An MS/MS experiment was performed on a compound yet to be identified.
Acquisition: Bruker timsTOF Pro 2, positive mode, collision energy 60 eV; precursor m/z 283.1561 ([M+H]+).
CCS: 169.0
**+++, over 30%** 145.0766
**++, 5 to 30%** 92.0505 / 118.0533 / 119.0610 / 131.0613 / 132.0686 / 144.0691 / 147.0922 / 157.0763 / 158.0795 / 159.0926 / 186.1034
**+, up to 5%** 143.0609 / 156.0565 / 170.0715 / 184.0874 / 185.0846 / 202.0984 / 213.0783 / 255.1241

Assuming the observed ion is [M+H]+, M is 283.1561 - 1.0073 = 282.1488 Da.
10 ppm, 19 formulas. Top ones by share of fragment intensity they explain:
C13H19FN4O2 -1.3 ppm, 80%
C16H18N4O +2.7 ppm, 96%
C14H23N2O2P -3.2 ppm, 82%
C9H15FN10 +8.2 ppm, 94%
C13H22N4OS -9.2 ppm, 78%
Assigning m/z 185.0846 as C10H9N4+ works for C16H18N4O; the same peak has no subformula in C9H15FN10.
C16H18N4O was retained as the molecular formula: +2.7 ppm, RDBE 10, best fragment agreement.
Peak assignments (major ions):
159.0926 C10H11N2+, loss of C6H8N2O
157.0763 C10H9N2+, loss of C6H10N2O
147.0922 C9H11N2+, loss of C7H8N2O
145.0766 C9H9N2+, loss of C7H10N2O
132.0686 C8H8N2+, loss of C8H11N2O
131.0613 C8H7N2+, loss of C8H12N2O
119.0610 C7H7N2+, loss of C9H12N2O
Spectrum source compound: CCc1nc2ccccc2n1Cc1noc(C2CCC2)n1, C16H18N4O.
Similar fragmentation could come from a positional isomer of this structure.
